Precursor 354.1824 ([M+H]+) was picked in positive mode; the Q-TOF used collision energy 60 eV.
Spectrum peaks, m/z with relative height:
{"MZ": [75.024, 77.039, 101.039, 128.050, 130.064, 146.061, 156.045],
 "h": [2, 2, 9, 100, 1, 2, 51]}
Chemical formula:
C20H23N3O3
Suggested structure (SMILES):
COC1CC(C(=O)N2CCCC2)N(C(=O)c2cccc3ccncc23)C1
Give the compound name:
8-[(2S,4S)-4-methoxy-2-(pyrrolidine-1-carbonyl)pyrrolidine-1-carbonyl]isoquinoline
